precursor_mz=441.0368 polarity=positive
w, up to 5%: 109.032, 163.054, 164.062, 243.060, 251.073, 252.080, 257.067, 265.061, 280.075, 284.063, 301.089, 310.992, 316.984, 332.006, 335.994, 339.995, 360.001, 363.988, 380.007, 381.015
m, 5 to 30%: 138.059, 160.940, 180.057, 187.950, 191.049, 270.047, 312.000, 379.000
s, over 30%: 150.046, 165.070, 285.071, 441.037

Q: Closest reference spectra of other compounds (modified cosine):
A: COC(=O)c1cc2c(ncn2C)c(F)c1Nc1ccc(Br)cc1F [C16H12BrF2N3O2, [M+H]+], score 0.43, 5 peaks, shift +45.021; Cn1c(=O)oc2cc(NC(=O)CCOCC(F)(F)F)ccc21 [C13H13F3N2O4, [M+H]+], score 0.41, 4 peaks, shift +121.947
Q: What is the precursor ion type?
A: [M+H]+
Q: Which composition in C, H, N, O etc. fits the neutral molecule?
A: C17H15BrF2N4O3
Q: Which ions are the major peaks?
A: 379.000 C15H10BrF2N4O+; 363.988 C15H9BrF2N3O+; 187.950 C6H4BrFN+; 180.057 C8H7FN3O+
Q: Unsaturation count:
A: 11
Q: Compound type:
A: Benzoic acids and derivatives
Q: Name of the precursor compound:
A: Binimetinib
Q: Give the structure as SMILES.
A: Cn1cnc2c(F)c(Nc3ccc(Br)cc3F)c(C(=O)NOCCO)cc21
Q: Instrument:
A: Orbitrap ID-X
Q: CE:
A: NCE 20/30/60 merged
